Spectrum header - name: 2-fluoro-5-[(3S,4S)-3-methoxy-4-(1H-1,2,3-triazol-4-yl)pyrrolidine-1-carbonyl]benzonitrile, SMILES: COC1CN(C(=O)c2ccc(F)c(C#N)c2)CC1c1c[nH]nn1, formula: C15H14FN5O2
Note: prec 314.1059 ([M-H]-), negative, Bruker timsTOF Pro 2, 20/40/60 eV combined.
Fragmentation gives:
100.0198:267[C7H2N-] 105.0461:60[C6H5N2-] 120.0261:330[C7H3FN-] 187.0320:96[C10H4FN2O-] 227.0626:228[C13H8FN2O-] 254.0735:104 282.0796:460[C14H9FN5O-] 314.1061:999[C15H13FN5O2-]
CCS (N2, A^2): 173.2
